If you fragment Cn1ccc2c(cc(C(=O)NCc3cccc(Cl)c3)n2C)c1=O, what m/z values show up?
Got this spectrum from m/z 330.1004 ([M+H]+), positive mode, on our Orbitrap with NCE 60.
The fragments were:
94.065:6 120.044:5 122.060:43 125.015:53[C7H6Cl+] 135.091:6[C8H11N2+] 148.063:19 161.071:13[C9H9N2O+] 162.079:21 163.086:100[C9H11N2O+] 189.066:8[C10H9N2O2+] 205.085:4[C10H11N3O2+] 330.101:7[C17H17ClN3O2+]
